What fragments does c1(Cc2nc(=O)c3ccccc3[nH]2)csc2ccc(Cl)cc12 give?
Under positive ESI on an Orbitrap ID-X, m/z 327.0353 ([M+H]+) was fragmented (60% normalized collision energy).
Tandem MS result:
120.0441 3, 129.0444 23, 130.0285 13, 132.0441 24, 159.0551 2, 180.9872 100, 275.0406 3, 294.0562 2
